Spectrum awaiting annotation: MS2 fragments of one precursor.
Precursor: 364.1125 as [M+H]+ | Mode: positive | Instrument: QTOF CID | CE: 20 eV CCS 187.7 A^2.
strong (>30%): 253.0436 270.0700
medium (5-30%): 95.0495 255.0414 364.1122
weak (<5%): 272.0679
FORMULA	C20H17N3O2S
SMILES	s1cccc1-c1nn(-c2ccccc2)cc1C(=O)NCCc1ccco1
